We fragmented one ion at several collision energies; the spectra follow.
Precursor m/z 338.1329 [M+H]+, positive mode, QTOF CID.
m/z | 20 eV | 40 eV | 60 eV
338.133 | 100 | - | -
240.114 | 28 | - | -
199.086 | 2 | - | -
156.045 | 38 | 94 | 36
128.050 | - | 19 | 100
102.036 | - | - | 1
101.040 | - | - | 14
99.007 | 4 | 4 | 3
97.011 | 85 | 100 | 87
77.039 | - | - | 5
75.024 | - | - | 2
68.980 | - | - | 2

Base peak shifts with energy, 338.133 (C19H20N3OS+) first, then 128.050 (C9H6N+) at the top of the ramp.
Formula	C19H19N3OS
Smiles	O=C(c1cccc2cccnc12)N1CCN(Cc2cccs2)CC1
